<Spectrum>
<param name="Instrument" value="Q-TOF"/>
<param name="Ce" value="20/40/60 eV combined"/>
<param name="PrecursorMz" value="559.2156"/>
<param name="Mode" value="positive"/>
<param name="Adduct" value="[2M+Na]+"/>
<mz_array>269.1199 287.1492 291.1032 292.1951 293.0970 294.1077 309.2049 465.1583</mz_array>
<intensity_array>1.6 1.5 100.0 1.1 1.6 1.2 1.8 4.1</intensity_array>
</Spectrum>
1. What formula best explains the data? C14H20O3S
2. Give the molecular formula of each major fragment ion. 291.1032 C14H20NaO3S+
3. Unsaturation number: 5
